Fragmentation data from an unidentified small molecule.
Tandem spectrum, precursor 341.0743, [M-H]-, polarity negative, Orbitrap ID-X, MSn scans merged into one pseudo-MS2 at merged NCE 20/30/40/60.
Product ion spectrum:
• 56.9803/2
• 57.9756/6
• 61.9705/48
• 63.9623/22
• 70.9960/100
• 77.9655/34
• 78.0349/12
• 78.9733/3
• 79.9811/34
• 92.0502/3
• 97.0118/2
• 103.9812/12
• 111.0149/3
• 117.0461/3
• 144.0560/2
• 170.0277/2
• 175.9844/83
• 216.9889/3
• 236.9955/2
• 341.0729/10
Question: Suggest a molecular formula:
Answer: C13H18N4O3S2
Question: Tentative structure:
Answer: Cc1cc(S(N)(=O)=O)sc1C(=O)NCCCn1ccnc1C
